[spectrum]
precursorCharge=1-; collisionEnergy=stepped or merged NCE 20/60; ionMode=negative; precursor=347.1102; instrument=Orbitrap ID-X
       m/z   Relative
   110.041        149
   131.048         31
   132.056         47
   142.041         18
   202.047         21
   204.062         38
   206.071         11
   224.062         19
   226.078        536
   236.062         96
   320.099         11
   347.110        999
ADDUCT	[M-H]-
NEUTRAL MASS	348.1187
FORMULA	C20H14F2N4
SMILES	Fc1ccc(Nc2nc3ccccc3nc2Nc2ccc(F)cc2)cc1
